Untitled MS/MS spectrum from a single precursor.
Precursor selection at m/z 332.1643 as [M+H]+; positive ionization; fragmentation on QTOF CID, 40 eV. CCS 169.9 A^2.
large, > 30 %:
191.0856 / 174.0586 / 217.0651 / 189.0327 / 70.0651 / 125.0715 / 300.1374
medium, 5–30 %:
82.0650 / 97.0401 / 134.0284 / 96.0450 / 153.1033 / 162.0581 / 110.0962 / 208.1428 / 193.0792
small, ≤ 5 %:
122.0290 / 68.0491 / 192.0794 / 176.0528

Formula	C14H25N3O4S
Groups	methoxy; sulfonamide; urea; pyrrolidine
Smiles	COC1CCCC1NC(=O)N1CCC(N2CCCS2(=O)=O)C1
